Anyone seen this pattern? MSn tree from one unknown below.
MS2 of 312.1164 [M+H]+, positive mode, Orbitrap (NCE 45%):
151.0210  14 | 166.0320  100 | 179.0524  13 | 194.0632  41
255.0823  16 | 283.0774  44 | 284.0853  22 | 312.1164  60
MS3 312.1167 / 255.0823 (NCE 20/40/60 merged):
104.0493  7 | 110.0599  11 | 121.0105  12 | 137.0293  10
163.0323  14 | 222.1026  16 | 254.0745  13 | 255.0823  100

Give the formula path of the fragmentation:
C17H18N3OS+, minus C3H5O gives C14H13N3S+
{"formula": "C17H17N3OS", "smiles": "CCOc1ccc(-c2csc(Nc3cc(C)ccn3)n2)cc1"}
